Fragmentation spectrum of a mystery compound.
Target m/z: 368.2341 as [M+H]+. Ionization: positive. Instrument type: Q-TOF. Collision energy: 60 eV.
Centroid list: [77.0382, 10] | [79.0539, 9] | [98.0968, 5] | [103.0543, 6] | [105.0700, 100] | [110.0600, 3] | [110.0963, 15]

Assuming [M+H]+, subtracting the adduct gives 368.2341 - 1.0073 = 367.2268 Da for the neutral.
Accurate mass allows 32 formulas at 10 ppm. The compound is C22H29N3O2 (+2.3 ppm, 10 rings plus double bonds).
With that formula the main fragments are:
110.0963 C7H12N+, loss of C15H18N2O2
110.0600 C6H8NO+, loss of C16H22N2O
105.0700 C8H9+, loss of C14H21N3O2
103.0543 C8H7+, loss of C14H23N3O2
98.0968 C6H12N+, loss of C16H18N2O2
79.0539 C6H7+, loss of C16H23N3O2
77.0382 C6H5+, loss of C16H25N3O2; phenyl
These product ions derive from Cc1ccccc1CNC(=O)C(C)N1CCC(Oc2ccncc2C)CC1, molecular formula C22H29N3O2.
